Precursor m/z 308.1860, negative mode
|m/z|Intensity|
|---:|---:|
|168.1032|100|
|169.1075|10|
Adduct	[M-H]-
Formula	C17H27NO4
Smiles	CC1CCC(CCC(=O)N2C(C(=O)O)CC3CCCCC32)O1
Instrument	Bruker timsTOF Pro 2
Collision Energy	40 eV
Ccs	179.3
